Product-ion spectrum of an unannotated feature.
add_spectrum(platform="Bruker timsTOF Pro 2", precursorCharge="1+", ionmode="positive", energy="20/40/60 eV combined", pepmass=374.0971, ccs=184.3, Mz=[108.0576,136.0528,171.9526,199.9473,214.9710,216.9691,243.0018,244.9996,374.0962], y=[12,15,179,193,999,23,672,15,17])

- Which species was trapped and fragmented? [M+H]+
- Neutral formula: C16H24BrNO4
- Annotation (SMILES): CCOc1c(Br)cc(CNCC2(O)CCOCC2)cc1OC
